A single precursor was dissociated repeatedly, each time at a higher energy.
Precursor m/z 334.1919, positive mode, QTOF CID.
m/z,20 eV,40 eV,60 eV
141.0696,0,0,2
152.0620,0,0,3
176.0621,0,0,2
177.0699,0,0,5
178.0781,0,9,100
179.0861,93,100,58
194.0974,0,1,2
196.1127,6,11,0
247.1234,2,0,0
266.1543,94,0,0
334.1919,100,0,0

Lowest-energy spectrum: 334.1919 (C21H24N3O+) on top. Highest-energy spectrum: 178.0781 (C14H10+) on top.
1. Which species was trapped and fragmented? [M+H]+
2. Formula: C21H23N3O
3. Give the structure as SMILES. CC(C)C(=O)NCc1ccccc1-c1ccc(Cn2ccnc2)cc1
